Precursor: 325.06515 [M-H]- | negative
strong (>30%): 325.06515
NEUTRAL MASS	326.0725
CANDIDATE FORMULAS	C9H15F5N2O3S (+0.2 ppm), C17H14N2O3S (-0.3 ppm), C17H12ClFN4 (-3.1 ppm), C19H15ClO3 (+4.5 ppm); 42 CHNOPSFCl formulas within 5 ppm
FORMULA	C17H14N2O3S
INSTRUMENT	Orbitrap ID-X
COLLISION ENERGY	20% (normalized)
